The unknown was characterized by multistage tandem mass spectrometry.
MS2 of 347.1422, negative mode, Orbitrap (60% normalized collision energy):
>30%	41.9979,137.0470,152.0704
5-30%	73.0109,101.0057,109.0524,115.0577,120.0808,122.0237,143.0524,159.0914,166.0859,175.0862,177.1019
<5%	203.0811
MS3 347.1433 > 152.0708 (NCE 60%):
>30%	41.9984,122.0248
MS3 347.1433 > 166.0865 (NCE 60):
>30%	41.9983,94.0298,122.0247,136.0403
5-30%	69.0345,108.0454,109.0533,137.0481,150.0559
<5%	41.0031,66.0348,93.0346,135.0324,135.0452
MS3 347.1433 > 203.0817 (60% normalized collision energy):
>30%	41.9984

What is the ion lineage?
C18H23N2O3S- -(C10H13NOS)-> C8H10NO2-
C18H23N2O3S- -(C9H11NOS)-> C9H12NO2-
C18H23N2O3S- -(C7H12OS)-> C11H11N2O2-
1. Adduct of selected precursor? [M-H]-
2. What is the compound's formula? C18H24N2O3S
3. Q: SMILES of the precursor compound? CCC1SC(CC)C(=O)N(CC(=O)Nc2cccc(C)c2C)C1=O
